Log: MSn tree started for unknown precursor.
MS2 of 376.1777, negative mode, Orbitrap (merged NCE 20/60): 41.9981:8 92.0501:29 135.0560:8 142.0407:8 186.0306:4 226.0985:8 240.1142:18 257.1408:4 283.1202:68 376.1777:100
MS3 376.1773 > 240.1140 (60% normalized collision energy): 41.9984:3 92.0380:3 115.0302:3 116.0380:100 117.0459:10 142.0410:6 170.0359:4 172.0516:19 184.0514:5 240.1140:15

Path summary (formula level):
C21H22N5O2- -(C7H8N2O)-> C14H14N3O-
ADDUCT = [M-H]-
FORMULA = C21H23N5O2
SMILES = O=C(c1ccc2nc[nH]c2c1)N1CCC(Cn2nc3c(cc2=O)CCC3)CC1
